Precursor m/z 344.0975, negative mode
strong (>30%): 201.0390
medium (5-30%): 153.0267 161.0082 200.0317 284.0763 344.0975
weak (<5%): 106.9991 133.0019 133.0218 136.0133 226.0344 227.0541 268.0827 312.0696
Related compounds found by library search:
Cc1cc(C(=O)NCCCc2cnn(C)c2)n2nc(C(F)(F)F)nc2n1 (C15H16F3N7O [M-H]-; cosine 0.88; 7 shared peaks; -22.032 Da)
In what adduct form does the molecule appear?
[M-H]-
Molecular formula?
C13H14F3N5O3
functional_groups:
ester, amide, methoxy, pyrimidine, trifluoromethyl
Identify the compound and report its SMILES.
COC(=O)C(C)(C)NC(=O)c1cc(C)nc2nc(C(F)(F)F)nn12
Record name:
methyl 2-methyl-2-{[5-methyl-2-(trifluoromethyl)-[1,2,4]triazolo[1,5-a]pyrimidin-7-yl]formamido}propanoate
Instrument:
Bruker timsTOF Pro 2
Energy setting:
40 eV
Collision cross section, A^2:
178.5
